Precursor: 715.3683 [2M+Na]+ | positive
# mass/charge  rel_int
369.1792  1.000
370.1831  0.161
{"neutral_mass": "346.1893", "formula": "C19H26N2O4", "rdbe": "8", "instrument": "Bruker timsTOF Pro 2", "collision_energy": "40 eV", "ccs": "271.8"}
